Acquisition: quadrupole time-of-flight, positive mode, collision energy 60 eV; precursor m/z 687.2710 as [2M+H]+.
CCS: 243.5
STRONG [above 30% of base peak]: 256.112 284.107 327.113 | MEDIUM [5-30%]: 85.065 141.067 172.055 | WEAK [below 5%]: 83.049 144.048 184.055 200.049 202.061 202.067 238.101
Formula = C13H21N5O4S
Smiles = CC(C)C(Sc1n[nH]c(=O)n1CC1CCCO1)C(=O)NC(N)=O
